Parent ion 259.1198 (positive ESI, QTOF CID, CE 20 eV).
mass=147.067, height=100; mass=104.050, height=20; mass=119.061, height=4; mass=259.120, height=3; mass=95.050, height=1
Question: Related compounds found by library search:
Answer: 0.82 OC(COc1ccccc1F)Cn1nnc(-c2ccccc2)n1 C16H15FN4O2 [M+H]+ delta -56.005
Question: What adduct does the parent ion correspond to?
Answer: [M+H]+
Question: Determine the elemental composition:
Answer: C13H14N4O2
Question: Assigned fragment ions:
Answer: 147.067 C7H7N4+
Question: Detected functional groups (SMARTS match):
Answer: carboxylic acid; benzene ring
Question: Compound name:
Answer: 1-(5-phenyl-2H-1,2,3,4-tetrazol-2-yl)cyclopentane-1-carboxylic acid
Question: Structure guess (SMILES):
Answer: OC(=O)C1(n2nnc(-c3ccccc3)n2)CCCC1
